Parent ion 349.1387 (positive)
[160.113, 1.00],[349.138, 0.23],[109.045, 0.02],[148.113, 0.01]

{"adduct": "[M+H]+", "candidate_formulas": "C18H21FN2O2S (+1.9 ppm), C21H20N2OS (+5.1 ppm), C11H24ClF2N4O2P (+6.0 ppm), C20H19F3O2 (-6.6 ppm); 86 CHNOPSFCl formulas within 10 ppm", "formula": "C18H21FN2O2S", "precursor_ion": "C18H22FN2O2S+", "smiles": "c1ccc(CNS(=O)(=O)Cc2ccc(F)cc2)c(N2CCCC2)c1", "instrument": "Bruker timsTOF Pro 2", "collision_energy": "20 eV", "ccs": "177.5"}
